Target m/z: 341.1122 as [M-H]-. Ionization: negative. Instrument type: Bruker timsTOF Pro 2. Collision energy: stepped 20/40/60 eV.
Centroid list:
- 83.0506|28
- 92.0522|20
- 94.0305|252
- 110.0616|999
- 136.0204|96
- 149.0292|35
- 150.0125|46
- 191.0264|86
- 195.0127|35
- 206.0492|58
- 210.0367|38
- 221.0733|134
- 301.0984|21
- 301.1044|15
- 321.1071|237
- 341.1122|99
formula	C16H17F3N2O3
groups	methoxy; urea; benzene ring; furan; aryl fluoride
smiles	COc1ccc(C(NC(=O)N(C)Cc2ccco2)C(F)F)cc1F
